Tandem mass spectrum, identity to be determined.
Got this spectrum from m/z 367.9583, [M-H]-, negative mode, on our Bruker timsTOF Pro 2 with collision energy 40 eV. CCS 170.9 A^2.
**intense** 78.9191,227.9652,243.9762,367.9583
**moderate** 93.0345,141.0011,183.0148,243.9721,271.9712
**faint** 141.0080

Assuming [M-H]-, what neutral mass results? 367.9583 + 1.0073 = 368.9656 Da.
Elemental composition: C14H12BrNO4S, -4.0 ppm, RDBE 9.
So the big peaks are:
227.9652 C8H7BrNO2-, loss of C6H4O2S
183.0148 C11H5NS-, loss of C3H6BrO4
141.0011 C6H5O2S-, loss of C8H6BrNO2
78.9191 Br-, loss of C14H11NO4S; bromide
Product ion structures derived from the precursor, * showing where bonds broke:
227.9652 *Nc1ccc(Br)cc1C(=O)OC
141.0011 *S(=O)(=O)c1ccccc1
Candidate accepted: COC(=O)c1cc(Br)ccc1NS(=O)(=O)c1ccccc1, C14H12BrNO4S.
